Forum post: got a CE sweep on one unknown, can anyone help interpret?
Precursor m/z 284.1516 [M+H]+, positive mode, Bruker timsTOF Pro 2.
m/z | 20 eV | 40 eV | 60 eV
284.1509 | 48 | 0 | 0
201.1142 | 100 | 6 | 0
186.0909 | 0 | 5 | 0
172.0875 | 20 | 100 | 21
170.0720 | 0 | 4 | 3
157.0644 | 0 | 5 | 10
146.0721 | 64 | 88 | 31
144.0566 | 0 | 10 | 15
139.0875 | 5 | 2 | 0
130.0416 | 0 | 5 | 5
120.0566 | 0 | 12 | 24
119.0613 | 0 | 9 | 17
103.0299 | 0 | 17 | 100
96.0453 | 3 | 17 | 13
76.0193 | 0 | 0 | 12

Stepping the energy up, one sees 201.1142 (C11H13N4+) lose its lead to 103.0299 (C6H3N2+).
Formula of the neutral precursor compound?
C15H17N5O
SMILES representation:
N1(Cc2cc(C)no2)CCN(c2ccc(C#N)cn2)CC1
